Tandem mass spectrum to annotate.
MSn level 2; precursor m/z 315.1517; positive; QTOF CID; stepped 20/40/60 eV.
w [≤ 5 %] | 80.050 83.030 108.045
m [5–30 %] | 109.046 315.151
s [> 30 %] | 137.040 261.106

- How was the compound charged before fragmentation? [M+H]+
- Top-ranked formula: C18H19FN2O2
- Tentative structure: Cc1ccc(F)cc1C(=O)NCc1ccnc(OCC2CC2)c1
